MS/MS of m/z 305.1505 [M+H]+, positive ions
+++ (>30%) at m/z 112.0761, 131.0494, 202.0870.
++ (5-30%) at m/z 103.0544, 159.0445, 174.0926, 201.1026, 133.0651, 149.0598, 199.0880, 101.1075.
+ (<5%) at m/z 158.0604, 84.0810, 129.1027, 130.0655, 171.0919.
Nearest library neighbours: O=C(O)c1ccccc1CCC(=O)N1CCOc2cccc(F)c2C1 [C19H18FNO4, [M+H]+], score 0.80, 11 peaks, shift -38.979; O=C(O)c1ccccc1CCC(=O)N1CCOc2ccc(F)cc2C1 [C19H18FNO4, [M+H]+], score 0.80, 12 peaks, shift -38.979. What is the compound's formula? C16H20N2O4. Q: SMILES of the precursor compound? CC1(C)C(=O)NCCN1C(=O)CCc1ccccc1C(=O)O. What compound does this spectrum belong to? 2-[3-(2,2-dimethyl-3-oxopiperazin-1-yl)-3-oxopropyl]benzoic acid. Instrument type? Bruker timsTOF Pro 2. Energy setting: 40 eV. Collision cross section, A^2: 169.3.
